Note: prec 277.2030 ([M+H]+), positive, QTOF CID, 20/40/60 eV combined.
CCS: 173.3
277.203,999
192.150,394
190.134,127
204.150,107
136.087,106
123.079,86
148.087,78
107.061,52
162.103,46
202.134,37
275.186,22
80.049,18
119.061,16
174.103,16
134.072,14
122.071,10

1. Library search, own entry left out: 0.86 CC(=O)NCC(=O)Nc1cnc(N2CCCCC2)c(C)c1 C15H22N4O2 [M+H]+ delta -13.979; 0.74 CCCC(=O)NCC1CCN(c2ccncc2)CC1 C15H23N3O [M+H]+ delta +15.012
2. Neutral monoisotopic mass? 276.1950
3. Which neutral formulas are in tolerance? C15H24N4O (+2.6 ppm), C15H32S2 (+4.3 ppm), C14H28O5 (+7.4 ppm), C12H28N4OS (-9.6 ppm); 8 CHNOPSFCl formulas within 10 ppm
4. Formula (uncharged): C15H24N4O
5. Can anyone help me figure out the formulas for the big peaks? 204.150 C12H18N3+; 192.150 C11H18N3+; 190.134 C11H16N3+; 148.087 C8H10N3+; 136.087 C7H10N3+
6. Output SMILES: Cc1cc(NC(=O)CN(C)C)cnc1N1CCCCC1
